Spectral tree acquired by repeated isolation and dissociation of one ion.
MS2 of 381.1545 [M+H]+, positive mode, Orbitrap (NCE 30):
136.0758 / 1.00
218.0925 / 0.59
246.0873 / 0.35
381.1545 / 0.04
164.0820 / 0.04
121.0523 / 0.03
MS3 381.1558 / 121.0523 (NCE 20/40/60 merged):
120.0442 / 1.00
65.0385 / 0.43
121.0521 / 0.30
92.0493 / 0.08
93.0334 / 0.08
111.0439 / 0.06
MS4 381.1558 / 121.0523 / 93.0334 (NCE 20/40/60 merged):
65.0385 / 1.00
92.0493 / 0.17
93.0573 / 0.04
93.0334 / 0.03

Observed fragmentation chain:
C20H21N4O4+, minus C13H14N3O3 gives C7H7NO+, minus CH2N gives C6H5O+
formula: C20H20N4O4
smiles: COc1ccccc1N1CC(C(=O)N2CCC(=O)Nc3ccncc32)CC1=O
